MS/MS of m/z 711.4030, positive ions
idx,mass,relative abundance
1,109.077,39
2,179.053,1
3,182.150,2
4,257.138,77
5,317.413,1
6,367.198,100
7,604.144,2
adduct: [2M+Na]+
formula: C16H24N8O
fragments: 257.138 C12H18N4NaO+, 109.077 C6H9N2+
smiles: Cc1nn(C)c(C)c1C1C(NCc2nnnn2C2CC2)CC(=O)N1C
instrument: Bruker timsTOF Pro 2
collision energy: 60 eV
ccs: 267.3
